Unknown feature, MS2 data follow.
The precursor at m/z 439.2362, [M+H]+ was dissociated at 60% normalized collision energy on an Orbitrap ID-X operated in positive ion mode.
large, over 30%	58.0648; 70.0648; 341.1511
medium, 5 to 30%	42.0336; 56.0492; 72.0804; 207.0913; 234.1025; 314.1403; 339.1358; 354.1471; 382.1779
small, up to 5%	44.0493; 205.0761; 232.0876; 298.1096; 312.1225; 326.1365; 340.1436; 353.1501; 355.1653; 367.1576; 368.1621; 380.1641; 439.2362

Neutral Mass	438.2280
Precursor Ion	C25H27N8+
Fragments	341.1511 C20H17N6+, 70.0648 C4H8N+, 58.0648 C3H8N+
Formula	C25H26N8
Rdbe	17
Class	Diazinanes / Piperazines
Groups	tertiary amine; aniline nitrogen; benzene ring; pyridine; piperazine; pyrazole; pyrimidine
Smiles	c12cc(-c3ccc(N4CCN(C)CC4)cc3)cnc1[nH]c1c(C)nc(-c3cnn(C)c3)nc12
